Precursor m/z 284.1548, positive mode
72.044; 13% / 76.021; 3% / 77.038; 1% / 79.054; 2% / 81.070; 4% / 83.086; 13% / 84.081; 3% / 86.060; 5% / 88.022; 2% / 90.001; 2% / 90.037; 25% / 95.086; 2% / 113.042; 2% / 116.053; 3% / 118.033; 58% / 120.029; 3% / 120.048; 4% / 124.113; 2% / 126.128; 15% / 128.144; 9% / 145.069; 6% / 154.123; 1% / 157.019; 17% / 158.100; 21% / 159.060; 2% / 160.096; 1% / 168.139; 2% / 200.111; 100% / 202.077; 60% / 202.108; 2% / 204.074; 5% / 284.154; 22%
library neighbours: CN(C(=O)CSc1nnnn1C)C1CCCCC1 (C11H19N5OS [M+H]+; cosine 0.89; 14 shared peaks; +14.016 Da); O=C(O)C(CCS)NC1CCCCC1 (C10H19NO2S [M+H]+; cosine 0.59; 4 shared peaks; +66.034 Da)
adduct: [M+H]+
formula: C12H21N5OS
fragments: 202.077 C6H12N5OS+; 200.111 C10H18NOS+; 118.033 C4H8NOS+
smiles: CCN(C(=O)CSc1nnnn1C)C1CCCCC1
instrument: Bruker timsTOF Pro 2
collision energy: 20/40/60 eV combined
ccs: 166.1
